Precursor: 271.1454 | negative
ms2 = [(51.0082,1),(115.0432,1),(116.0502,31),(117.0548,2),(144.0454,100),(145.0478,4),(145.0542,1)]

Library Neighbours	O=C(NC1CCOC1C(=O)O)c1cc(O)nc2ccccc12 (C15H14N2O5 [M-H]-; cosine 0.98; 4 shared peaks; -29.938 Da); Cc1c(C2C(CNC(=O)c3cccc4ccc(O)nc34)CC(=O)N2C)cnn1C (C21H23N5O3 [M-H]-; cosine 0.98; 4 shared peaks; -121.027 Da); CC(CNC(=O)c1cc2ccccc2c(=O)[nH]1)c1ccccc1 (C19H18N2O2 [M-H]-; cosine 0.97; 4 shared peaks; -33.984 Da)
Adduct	[M-H]-
Neutral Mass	272.1525
Candidate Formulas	C16H20N2O2 (+0.7 ppm), C11H23F3N2S (-2.7 ppm), C13H24ClF3 (+3.0 ppm), C10H22F2N2O4 (-7.7 ppm); 14 CHNOPSFCl formulas within 10 ppm
Formula	C16H20N2O2
Fragments	144.0454 C9H6NO-, 116.0502 C8H6N-
Smiles	CCC(C)(CC)NC(=O)c1cc2ccccc2c(=O)[nH]1
Instrument	Bruker timsTOF Pro 2
Collision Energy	60 eV
Ccs	171.7
